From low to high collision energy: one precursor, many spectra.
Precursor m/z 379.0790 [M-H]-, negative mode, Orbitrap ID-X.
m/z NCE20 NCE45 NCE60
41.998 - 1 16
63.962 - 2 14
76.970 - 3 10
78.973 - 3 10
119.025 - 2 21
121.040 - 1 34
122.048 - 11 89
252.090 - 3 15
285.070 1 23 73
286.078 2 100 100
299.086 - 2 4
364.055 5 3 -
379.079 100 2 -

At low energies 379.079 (C17H19N2O4S2-) dominates the spectrum; 286.078 (C15H14N2O2S-) does so at high energies.
FRAGMENTS: 286.078 C15H14N2O2S-, 285.070 C15H13N2O2S-, 78.973 HNO2S-, 63.962 O2S-, 41.998 CNO-
FORMULA: C17H20N2O4S2
SMILES: C1CCCc2scc(C(=O)Nc3ccc(OC)c(NS(C)(=O)=O)c3)c21
